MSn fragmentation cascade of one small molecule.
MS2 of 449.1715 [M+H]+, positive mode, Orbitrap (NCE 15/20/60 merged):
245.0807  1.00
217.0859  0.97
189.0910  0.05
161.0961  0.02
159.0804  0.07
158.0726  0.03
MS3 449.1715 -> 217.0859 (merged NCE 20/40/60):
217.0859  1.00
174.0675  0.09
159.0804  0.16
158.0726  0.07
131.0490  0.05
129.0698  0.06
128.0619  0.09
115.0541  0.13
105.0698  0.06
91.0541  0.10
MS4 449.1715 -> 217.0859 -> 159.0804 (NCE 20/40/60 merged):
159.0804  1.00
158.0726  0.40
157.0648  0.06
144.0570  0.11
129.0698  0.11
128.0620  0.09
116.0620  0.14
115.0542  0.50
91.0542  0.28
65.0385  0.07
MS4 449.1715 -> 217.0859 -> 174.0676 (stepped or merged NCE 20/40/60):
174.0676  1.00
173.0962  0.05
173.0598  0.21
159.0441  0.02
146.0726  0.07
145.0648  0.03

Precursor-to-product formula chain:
C25H25N2O6+ -(C12H12N2O3)-> C13H13O3+ -(C2H2O2)-> C11H11O+
C25H25N2O6+ -(C12H12N2O3)-> C13H13O3+ -(C2H3O)-> C11H10O2+
Question: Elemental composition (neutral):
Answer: C25H24N2O6
Question: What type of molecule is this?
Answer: Organic acids and derivatives / Carboxylic acids and derivatives
Question: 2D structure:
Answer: COc1cc(C)cc2oc(=O)c(CC(=O)NC(Cc3c[nH]c4ccccc34)C(=O)O)c(C)c12
Question: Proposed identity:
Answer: EiM07-29535
